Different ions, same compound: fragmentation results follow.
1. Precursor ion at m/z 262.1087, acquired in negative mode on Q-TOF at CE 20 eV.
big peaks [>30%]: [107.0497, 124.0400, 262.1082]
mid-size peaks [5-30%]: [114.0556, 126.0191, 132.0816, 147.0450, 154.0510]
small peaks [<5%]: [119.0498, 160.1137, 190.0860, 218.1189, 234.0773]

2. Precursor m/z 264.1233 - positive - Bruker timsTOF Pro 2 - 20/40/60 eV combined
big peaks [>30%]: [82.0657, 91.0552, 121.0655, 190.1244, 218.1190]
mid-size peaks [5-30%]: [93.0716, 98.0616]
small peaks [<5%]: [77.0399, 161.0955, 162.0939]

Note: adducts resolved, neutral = 263.1160 from 262.1087 as [M-H]-, 263.1160 from 264.1233 as [M+H]+.
Formula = C14H17NO4
Fragments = from the [M+H]+ precursor, 218.1190 C13H16NO2+, 190.1244 C12H16NO+, 121.0655 C8H9O+, 91.0552 C7H7+, 82.0657 C5H8N+
Smiles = Cc1ccccc1OCC(=O)NC1(C(=O)O)CCC1
